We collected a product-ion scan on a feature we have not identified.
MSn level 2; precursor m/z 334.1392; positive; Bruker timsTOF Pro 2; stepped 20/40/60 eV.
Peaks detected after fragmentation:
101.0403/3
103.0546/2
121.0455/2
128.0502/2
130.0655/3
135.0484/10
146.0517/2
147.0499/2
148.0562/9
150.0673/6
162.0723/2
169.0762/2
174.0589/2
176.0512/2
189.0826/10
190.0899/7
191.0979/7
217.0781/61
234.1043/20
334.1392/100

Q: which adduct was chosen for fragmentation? [M+H]+
Which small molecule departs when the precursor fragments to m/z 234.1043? C5H8S
Formula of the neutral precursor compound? C17H20FN3OS
What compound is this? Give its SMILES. c1(C)cc(C)n(-c2ccc(C(=O)NC3CCSCC3)cc2F)n1
Proposed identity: 4-(3,5-dimethyl-1H-pyrazol-1-yl)-3-fluoro-N-(thian-4-yl)benzamide
